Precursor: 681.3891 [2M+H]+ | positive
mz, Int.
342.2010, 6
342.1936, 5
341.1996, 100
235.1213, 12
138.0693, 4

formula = C19H24N4O2
smiles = CCn1cc(NC(=O)C(=O)N2CCCC2c2cccc(C)c2C)cn1
instrument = Bruker timsTOF Pro 2
collision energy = 20 eV
ccs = 278.9
